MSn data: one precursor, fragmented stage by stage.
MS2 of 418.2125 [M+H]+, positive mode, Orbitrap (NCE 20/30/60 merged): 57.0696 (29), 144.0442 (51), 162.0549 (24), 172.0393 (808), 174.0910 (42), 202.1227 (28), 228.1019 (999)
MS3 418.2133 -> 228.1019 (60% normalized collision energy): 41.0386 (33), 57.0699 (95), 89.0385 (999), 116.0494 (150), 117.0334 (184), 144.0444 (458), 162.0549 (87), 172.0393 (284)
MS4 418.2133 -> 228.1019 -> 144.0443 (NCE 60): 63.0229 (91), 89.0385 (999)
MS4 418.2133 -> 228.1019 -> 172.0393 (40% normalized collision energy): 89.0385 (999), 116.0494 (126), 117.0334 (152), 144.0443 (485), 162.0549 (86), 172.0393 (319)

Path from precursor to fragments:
C25H28N3O3+ -(C11H14N2O)-> C14H14NO2+ -(C5H8O)-> C9H6NO+
C25H28N3O3+ -(C11H14N2O)-> C14H14NO2+ -(C4H8)-> C10H6NO2+
FORMULA	C25H27N3O3
CLASS	Organoheterocyclic compounds > Isoquinolines and derivatives > Isoquinolones and derivatives
SMILES	COc1ccc2[nH]cc(CCNC(=O)c3cn(CC(C)C)c(=O)c4ccccc34)c2c1
